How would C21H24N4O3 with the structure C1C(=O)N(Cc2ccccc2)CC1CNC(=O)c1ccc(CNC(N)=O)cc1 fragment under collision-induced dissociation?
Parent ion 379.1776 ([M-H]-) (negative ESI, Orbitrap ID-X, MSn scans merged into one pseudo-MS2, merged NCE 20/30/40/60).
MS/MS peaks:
- Tall: 41.9981 [CNO-]	379.1773 [C21H23N4O3-]
- Medium: 59.0245 [CH3N2O-]	149.0713 [C8H9N2O-]	294.1026	336.1711 [C20H22N3O2-]
